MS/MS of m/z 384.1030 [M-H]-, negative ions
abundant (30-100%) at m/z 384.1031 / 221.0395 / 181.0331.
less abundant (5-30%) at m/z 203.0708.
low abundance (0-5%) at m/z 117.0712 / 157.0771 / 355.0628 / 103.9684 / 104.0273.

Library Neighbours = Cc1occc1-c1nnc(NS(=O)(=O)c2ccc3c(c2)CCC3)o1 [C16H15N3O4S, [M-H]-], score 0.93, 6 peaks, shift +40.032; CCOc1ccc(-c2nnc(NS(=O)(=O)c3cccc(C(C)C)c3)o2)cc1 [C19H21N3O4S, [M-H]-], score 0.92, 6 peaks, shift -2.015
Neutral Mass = 385.1096
Candidate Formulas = C11H19Cl2F2N9 (-1.5 ppm), C19H19N3O4S (+1.7 ppm), C13H22Cl2FN5O3 (+4.9 ppm); 134 CHNOPSFCl formulas within 10 ppm
Formula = C19H19N3O4S
Fragments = 181.0331 C9H9O2S-, 117.0712 C9H9-
Groups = sulfonamide; benzene ring
Smiles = CCOc1ccc(-c2nnc(NS(=O)(=O)c3ccc4c(c3)CCC4)o2)cc1
Name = N-[5-(4-ethoxyphenyl)-1,3,4-oxadiazol-2-yl]-2,3-dihydro-1H-indene-5-sulfonamide
Instrument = Bruker timsTOF Pro 2
Collision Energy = stepped 20/40/60 eV
Ccs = 201.1
